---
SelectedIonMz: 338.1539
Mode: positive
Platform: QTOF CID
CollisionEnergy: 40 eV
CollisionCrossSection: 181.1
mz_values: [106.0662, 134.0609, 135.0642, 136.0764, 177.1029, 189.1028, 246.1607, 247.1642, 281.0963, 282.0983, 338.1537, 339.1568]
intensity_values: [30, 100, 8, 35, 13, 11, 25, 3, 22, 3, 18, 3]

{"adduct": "[M+H]+", "neutral_mass": "337.1460", "precursor_ion": "C16H24N3O3S+", "fragments": "281.0963 C13H17N2O3S+, 246.1607 C14H20N3O+, 136.0764 C8H10NO+, 134.0609 C8H8NO+, 106.0662 C7H8N+", "formula": "C16H23N3O3S", "rdbe": "7", "groups": "amide; tertiary amine; pyridine; piperazine", "smiles": "Cc1ccc(C(=O)N2CCN(C3CCS(=O)(=O)C3)CC2)c(C)n1"}
